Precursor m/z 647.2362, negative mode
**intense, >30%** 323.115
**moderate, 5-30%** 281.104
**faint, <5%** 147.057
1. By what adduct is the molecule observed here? [2M-H]-
2. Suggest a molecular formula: C17H16N4O3
3. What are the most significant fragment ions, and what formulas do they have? 323.115 C17H15N4O3-; 281.104 C15H13N4O2-
4. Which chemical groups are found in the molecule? amide, benzene ring, imidazole
5. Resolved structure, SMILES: CC(=O)Nc1ccc(NC(=O)c2ccc3c(c2)[nH]c(=O)n3C)cc1
6. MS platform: Bruker timsTOF Pro 2
7. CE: 20/40/60 eV combined
8. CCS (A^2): 267.4
